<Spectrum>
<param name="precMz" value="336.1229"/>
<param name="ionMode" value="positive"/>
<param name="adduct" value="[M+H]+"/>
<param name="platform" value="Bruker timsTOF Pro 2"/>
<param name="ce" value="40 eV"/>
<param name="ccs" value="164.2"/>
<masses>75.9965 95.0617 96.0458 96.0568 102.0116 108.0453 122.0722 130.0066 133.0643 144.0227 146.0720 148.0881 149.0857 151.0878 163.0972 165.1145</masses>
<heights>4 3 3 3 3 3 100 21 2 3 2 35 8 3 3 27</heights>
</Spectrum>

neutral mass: 335.1149
formula: C15H18ClN5O2
fragments: 130.0066 C5H5ClNO+; 95.0617 C5H7N2+; 75.9965 C2H3ClN+
smiles: Cc1noc(Cl)c1CCC(=O)N1CCN(c2ncccn2)CC1
name: 3-(5-chloro-3-methyl-1,2-oxazol-4-yl)-1-[4-(pyrimidin-2-yl)piperazin-1-yl]propan-1-one
